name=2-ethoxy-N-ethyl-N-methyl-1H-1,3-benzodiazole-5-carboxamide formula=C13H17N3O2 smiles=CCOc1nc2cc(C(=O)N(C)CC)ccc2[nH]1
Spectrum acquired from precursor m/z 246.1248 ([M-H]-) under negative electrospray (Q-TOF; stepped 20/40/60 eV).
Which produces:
strong (>30%): 132.0336 [C7H4N2O-] 217.0861 [C11H11N3O2-] 218.0936 [C11H12N3O2-] 246.1253 [C13H16N3O2-]
medium (5-30%): 131.0251 [C7H3N2O-] 188.0464 [C9H6N3O2-] 190.0620 [C9H8N3O2-] 202.0624 [C10H8N3O2-]
weak (<5%): 146.0484 [C8H6N2O-] 160.0279 [C8H4N2O2-]
Ion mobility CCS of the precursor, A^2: 163.1
